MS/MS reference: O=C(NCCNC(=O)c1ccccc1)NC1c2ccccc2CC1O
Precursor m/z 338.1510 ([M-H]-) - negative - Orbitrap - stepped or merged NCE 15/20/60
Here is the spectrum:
41.998=60.4% CNO-
44.014=4.5% CH2NO-
85.040=6.3% C3H5N2O-
130.066=4.5% C9H8N-
146.061=2.4% C9H8NO-
148.076=27.3% C9H10NO-
156.045=2.7% C10H6NO-
163.087=100.0% C9H11N2O-
174.055=14.6% C10H8NO2-
189.066=71.2% C10H9N2O2-
320.140=29.1% C19H18N3O2-
338.151=19.2% C19H20N3O3-
